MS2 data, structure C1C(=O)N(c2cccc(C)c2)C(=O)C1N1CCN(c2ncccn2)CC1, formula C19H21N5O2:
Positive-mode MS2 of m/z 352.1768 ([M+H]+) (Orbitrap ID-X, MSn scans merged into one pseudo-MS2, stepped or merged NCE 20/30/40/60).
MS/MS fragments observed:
80.0494	12	C5H6N+
95.0603	12	C5H7N2+
96.0443	7	C5H6NO+
96.0556	7	C4H6N3+
97.0396	23	C4H5N2O+
120.0556	5	C6H6N3+
122.0712	100	C6H8N3+
146.0713	7	C8H8N3+
148.0868	26	C8H10N3+
149.0822	18	C7H9N4+
189.1135	7	C10H13N4+
191.1292	23	C10H15N4+
199.0978	9	C11H11N4+
217.1086	50	C11H13N4O+
324.1825	10	C18H22N5O+
352.1770	48	C19H22N5O2+
